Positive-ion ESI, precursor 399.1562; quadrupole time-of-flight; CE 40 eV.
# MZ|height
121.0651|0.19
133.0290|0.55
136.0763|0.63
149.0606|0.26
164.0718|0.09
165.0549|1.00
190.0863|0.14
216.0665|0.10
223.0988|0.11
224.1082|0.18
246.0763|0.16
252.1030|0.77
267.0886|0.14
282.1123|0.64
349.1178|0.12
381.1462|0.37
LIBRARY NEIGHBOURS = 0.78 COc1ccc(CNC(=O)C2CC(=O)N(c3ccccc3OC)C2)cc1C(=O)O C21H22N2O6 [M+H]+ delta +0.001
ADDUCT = [M+H]+
CANDIDATE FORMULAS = C14H19F5N6O2 (-0.1 ppm), C21H22N2O6 (+2.9 ppm), C17H26F4N2S2 (+3.9 ppm), C21H23ClN4O2 (-5.1 ppm), C21H25F3O2S (-9.6 ppm); 143 CHNOPSFCl formulas within 10 ppm
FORMULA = C21H22N2O6
DIAGNOSTIC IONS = 121.0651 = methoxybenzyl
SMILES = C(=O)(O)c1cc(CNC(=O)C2CC(=O)N(c3ccc(OC)cc3)C2)ccc1OC
